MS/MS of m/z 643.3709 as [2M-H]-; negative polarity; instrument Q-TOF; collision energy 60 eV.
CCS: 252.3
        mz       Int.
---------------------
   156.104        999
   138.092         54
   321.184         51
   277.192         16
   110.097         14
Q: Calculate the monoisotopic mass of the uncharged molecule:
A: 322.1893
Q: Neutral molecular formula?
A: C17H26N2O4
Q: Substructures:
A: carboxylic acid, amide, piperidine
Q: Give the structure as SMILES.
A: Cc1noc(C)c1C(C)CC(=O)N1CCCCC1CCC(=O)O
